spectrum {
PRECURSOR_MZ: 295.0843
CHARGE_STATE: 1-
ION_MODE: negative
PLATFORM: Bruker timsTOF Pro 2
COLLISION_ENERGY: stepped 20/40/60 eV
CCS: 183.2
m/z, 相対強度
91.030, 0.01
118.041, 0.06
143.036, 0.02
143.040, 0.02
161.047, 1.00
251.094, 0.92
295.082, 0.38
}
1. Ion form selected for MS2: [M-H]-
2. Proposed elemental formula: C15H12N4O3
3. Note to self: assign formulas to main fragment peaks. 251.094 C14H11N4O-; 161.047 C7H5N4O-; 118.041 C6H4N3-
4. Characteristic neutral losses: CO2 (carbon dioxide) to 251.094
5. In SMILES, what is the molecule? c1cc(CNC(=O)c2ccc3nncn3c2)ccc1C(=O)O
